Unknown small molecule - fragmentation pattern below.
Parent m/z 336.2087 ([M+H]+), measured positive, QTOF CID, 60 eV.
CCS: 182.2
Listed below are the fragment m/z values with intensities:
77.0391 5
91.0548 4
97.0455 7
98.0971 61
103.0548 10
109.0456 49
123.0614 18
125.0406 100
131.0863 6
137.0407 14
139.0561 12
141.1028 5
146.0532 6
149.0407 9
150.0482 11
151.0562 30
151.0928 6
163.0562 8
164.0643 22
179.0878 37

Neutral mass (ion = [M+H]+): 336.2087 - 1.0073 = 335.2014 Da.
Candidate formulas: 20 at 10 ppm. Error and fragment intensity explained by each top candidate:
C19H30NO2P 0.0 ppm, 49%
C18H26FN3O2 +1.5 ppm, 100%
C13H27ClFN7 +4.1 ppm, 72%
C11H23F2N9O +6.1 ppm, 73%
C14H22FN9 +9.6 ppm, 41%
C18H26FN3O2 was retained as the molecular formula: +1.5 ppm, RDBE 7, best fragment agreement.
Consistent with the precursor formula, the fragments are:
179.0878 C11H12FO+, loss of C7H15N3O
151.0562 C9H8FO+, loss of C9H19N3O
149.0407 C9H6FO+, loss of C9H21N3O
139.0561 C8H8FO+, loss of C10H19N3O
137.0407 C8H6FO+, loss of C10H21N3O
125.0406 C7H6FO+, loss of C11H21N3O
123.0614 C8H8F+, loss of C10H19N3O2
109.0456 C7H6F+, loss of C11H21N3O2; fluorobenzyl
98.0971 C6H12N+, loss of C12H15FN2O2
Substructures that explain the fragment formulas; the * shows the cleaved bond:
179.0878 *C1CC(C)(C)Oc2cc(F)ccc21
151.0562 *c1ccc(F)cc1OC(*)(C)C
149.0407 *c1ccc(F)cc1OC(*)(C)C
98.0971 *CC1CCCN1C
Pretty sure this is 1-(7-fluoro-2,2-dimethyl-3,4-dihydro-2H-1-benzopyran-4-yl)-3-[(1-methylpyrrolidin-2-yl)methyl]urea, C18H26FN3O2, SMILES CN1CCCC1CNC(=O)NC1CC(C)(C)Oc2cc(F)ccc21.
